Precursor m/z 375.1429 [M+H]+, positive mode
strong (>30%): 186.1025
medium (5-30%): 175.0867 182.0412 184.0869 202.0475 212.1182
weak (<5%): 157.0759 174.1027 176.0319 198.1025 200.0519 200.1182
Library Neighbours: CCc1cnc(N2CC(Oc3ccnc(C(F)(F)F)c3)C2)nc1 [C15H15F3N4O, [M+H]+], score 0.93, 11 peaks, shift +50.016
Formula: C19H17F3N4O
Fragments: 212.1182 C13H14N3+; 202.0475 C9H7F3NO+; 186.1025 C11H12N3+; 184.0869 C11H10N3+; 182.0412 C9H6F2NO+
Smiles: N#Cc1cc2c(nc1N1CC(Oc3ccnc(C(F)(F)F)c3)C1)CCCC2
Instrument: Orbitrap ID-X
Collision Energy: NCE 45%
